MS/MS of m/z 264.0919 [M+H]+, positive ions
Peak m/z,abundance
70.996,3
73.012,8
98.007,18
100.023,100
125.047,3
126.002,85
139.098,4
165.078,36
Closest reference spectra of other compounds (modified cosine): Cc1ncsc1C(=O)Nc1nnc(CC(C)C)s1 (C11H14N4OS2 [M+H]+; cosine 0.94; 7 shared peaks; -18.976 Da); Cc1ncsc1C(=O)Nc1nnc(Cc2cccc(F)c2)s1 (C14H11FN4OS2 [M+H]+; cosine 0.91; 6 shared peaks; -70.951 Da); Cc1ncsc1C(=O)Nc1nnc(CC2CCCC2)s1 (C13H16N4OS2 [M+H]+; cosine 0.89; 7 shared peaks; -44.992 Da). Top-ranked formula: C11H13N5OS. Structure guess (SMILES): C(=O)(Nc1nnc(C)n1C1CC1)c1scnc1C. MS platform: Bruker timsTOF Pro 2. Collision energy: 40 eV. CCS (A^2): 157.8.
